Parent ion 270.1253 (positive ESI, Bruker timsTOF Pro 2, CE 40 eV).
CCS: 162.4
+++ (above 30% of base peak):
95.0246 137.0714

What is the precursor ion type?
[M+H]+
What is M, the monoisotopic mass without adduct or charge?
269.1176
Neutral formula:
C12H16FN3O3
What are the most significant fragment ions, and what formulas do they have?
137.0714 C7H9N2O+
Unsaturation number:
6
Any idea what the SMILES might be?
CCCn1cc(C(=O)N2CCC(F)(C(=O)O)C2)cn1
